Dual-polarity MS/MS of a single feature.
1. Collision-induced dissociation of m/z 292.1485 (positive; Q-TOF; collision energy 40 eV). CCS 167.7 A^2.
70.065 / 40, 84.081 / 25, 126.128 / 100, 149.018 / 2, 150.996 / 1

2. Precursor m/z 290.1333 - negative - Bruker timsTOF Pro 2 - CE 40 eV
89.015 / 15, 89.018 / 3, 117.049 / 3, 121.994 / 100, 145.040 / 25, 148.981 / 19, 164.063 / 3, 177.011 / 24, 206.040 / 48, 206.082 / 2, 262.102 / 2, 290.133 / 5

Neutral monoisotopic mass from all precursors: 291.1412 from 292.1485 as [M+H]+, 291.1406 from 290.1333 as [M-H]-.
- Which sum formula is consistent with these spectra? C15H21N3OS
- Assign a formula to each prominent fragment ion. from the [M+H]+ precursor, 126.128 C8H16N+, 84.081 C5H10N+, 70.065 C4H8N+
- Structure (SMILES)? c1csc(NC(=O)CCN(CC(C)C)C2CC2)c1C#N
